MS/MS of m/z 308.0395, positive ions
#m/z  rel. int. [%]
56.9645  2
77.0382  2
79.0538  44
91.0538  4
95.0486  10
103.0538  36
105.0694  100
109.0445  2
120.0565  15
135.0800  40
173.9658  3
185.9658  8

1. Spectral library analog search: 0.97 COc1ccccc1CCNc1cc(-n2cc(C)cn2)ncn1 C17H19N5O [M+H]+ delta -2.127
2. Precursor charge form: [M+H]+
3. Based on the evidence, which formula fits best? C13H14BrN3O
4. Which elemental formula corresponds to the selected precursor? C13H15BrN3O+
5. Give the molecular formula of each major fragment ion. 135.0800 C9H11O+, 105.0694 C8H9+, 103.0538 C8H7+, 95.0486 C6H7O+, 79.0538 C6H7+
6. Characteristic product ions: 91.0538 = benzyl/tropylium; 77.0382 = phenyl
7. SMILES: COc1cccc(CCNc2ncc(Br)cn2)c1
8. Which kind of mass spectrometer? Orbitrap ID-X
9. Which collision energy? NCE 60%
